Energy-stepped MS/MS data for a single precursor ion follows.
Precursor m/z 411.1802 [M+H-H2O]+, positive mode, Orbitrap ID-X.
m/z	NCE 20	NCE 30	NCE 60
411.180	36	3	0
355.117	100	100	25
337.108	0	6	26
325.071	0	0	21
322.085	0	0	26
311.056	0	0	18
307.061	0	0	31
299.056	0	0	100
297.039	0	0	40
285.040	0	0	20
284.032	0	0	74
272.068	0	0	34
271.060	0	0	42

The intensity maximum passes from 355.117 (C20H19O6+) at low energy to 299.056 (C16H11O6+) at high energy.
{"fragments": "355.117 C20H19O6+; 337.108 C20H17O5+; 325.071 C18H13O6+; 322.085 C19H14O5+; 311.056 C17H11O6+; 307.061 C18H11O5+; 299.056 C16H11O6+; 297.039 C16H9O6+", "formula": "C24H28O7", "class": "Organoheterocyclic compounds > Benzopyrans", "np_class": "Shikimates and Phenylpropanoids; Xanthones; Plant xanthones", "name": "Cratoxylone", "smiles": "COc1c(O)cc2oc3cc(O)c(CCC(C)(C)O)c(O)c3c(=O)c2c1CC=C(C)C"}
